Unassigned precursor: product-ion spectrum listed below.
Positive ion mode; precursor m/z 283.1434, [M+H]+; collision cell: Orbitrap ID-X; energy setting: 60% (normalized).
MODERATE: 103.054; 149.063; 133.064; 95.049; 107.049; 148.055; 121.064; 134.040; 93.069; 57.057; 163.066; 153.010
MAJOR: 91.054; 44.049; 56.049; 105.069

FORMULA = C17H18N2O2
GROUPS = urea, benzene ring
SMILES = c12ccccc1CN(C(=O)NCc1ccccc1)CCO2
